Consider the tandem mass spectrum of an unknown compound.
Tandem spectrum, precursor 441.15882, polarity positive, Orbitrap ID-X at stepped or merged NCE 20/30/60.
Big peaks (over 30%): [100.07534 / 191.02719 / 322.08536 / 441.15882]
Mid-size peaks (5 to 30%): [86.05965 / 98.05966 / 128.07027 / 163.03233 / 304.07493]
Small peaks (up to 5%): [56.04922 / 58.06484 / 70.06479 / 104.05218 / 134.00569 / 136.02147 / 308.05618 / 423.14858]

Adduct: [M+H]+
Formula: C22H24N4O4S
Smiles: COc1ccc(C)cc1NC(=O)Cn1nc(C(=O)N2CCOCC2)cc1-c1cccs1
